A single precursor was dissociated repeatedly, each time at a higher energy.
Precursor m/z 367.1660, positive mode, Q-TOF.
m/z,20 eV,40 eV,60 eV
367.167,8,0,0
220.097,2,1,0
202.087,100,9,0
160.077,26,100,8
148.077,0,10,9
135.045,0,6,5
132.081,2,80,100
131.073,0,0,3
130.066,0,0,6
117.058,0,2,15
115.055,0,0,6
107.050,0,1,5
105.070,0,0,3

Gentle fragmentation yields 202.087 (C12H12NO2+) as the main ion, while stronger fragmentation makes 132.081 (C9H10N+) the main ion.
- Which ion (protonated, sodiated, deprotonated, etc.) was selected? [M+H]+
- Which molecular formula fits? C21H22N2O4
- Output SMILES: CN(Cc1ccc(C(=O)O)cc1)C(=O)CCN1C(=O)CCc2ccccc21
